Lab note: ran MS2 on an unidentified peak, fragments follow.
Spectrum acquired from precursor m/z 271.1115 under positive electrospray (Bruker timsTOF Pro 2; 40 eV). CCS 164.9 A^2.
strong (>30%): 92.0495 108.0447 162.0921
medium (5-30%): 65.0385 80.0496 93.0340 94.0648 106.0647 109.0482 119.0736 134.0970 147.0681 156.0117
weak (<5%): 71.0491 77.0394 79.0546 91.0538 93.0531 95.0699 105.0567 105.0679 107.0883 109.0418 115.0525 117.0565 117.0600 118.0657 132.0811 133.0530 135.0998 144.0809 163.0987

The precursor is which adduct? [M+H]+. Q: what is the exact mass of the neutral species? 270.1038. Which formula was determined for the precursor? C12H19N2O3S+. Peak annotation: 162.0921 C10H12NO+; 94.0648 C6H8N+; 92.0495 C6H6N+. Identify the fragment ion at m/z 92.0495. C6H6N+. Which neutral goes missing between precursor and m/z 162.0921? C2H7NO2S. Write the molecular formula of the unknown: C12H18N2O3S. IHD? 5. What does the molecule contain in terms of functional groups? amide, sulfonamide, benzene ring. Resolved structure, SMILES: CCCC(=O)Nc1ccc(S(=O)(=O)N(C)C)cc1. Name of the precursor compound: N-[4-(dimethylsulfamoyl)phenyl]butanamide.
